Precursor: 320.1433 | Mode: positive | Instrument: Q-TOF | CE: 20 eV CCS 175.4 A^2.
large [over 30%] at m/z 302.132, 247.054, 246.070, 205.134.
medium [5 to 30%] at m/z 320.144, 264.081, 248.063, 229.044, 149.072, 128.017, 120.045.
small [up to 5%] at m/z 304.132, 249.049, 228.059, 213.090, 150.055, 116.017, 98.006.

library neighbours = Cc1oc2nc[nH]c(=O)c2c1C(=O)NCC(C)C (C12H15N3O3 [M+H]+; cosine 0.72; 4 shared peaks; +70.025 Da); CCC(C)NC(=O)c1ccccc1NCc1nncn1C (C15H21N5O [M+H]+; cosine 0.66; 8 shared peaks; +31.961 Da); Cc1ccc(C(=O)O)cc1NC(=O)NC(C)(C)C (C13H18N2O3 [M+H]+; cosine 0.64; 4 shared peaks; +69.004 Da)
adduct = [M+H]+
neutral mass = 319.1354
formula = C16H21N3O2S
fragments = 302.132 C16H20N3OS+; 264.081 C12H14N3O2S+; 248.063 C12H12N2O2S+; 247.054 C12H11N2O2S+; 246.070 C12H12N3OS+; 229.044 C12H9N2OS+; 205.134 C12H17N2O+; 128.017 C5H6NOS+
neutral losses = H2O (water) to 302.132, C4H8 (butene) to 264.081
smiles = CC(C)(C)NC(=O)c1cccc(NCc2nc(CO)cs2)c1
